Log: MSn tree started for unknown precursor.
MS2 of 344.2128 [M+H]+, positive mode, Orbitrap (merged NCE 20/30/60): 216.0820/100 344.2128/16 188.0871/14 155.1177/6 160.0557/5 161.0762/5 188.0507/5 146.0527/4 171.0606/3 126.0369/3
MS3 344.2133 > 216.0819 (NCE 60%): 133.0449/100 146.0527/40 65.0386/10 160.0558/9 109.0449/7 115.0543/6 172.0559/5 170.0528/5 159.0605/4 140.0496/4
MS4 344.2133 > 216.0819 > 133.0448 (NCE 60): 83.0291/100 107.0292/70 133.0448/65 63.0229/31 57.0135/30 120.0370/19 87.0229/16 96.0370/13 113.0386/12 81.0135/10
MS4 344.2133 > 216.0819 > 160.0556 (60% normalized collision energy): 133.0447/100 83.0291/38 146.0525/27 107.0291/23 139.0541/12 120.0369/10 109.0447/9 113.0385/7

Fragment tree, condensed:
C20H27FN3O+ -(C7H16N2)-> C13H11FNO+ -(C3H4O)-> C10H7FN+
- Which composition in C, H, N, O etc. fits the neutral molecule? C20H26FN3O
- In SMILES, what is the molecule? CCCN1CCN(C(=O)c2cc(-c3ccc(F)cc3)cn2CC)CC1
- Which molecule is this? 1-[1-ETHYL-4-(4-FLUOROPHENYL)-1H-PYRROLE-2-CARBONYL]-4-PROPYLPIPERAZINE
